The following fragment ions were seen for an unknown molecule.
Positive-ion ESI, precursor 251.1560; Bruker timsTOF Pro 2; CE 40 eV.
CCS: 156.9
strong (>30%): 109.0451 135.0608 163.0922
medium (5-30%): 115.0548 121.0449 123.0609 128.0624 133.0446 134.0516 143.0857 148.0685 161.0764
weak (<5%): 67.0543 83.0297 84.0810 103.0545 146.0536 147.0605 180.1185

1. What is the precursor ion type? [M+H]+
2. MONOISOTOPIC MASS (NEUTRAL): 250.1481
3. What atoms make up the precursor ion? C14H20FN2O+
4. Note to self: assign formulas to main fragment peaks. 163.0922 C11H12F+; 148.0685 C10H9F+; 135.0608 C9H8F+; 123.0609 C8H8F+; 109.0451 C7H6F+
5. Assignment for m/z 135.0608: C9H8F+
6. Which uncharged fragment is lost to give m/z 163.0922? C3H8N2O
7. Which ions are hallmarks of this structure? 109.0451 = fluorobenzyl
8. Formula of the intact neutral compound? C14H19FN2O
9. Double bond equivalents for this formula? 6
10. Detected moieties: amide; primary amine; benzene ring; pyrrolidine; aryl fluoride
11. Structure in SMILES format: CC1CC(c2ccccc2F)N(C(=O)CCN)C1
